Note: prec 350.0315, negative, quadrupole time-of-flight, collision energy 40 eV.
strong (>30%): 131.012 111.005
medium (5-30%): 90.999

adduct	[M-H]-
formula	C16H9ClF3N3O
groups	amide, benzene ring, pyrazole, aryl fluoride, aryl chloride
smiles	c1(C(=O)Nc2ccnn2-c2cccc(Cl)c2)c(F)cc(F)cc1F
name	N-[1-(3-chlorophenyl)-1H-pyrazol-5-yl]-2,4,6-trifluorobenzamide
